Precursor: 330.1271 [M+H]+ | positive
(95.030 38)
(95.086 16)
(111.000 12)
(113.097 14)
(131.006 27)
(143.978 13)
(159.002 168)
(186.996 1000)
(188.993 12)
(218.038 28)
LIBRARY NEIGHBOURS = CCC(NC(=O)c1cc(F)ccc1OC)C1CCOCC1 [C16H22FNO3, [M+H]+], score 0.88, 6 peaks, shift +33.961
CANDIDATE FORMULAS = C16H21ClFNO3 (+1.3 ppm), C17H16FN3O3 (+6.8 ppm), C11H21F2N3O4S (-6.9 ppm), C10H24N3O5PS (+7.3 ppm), C15H18F3N3S (+7.5 ppm); 54 CHNOPSFCl formulas within 10 ppm
FORMULA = C16H21ClFNO3
SMILES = COc1cc(Cl)c(F)c(C(=O)N(C)CCC2CCOCC2)c1
INSTRUMENT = Bruker timsTOF Pro 2
COLLISION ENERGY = 40 eV
CCS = 197.7
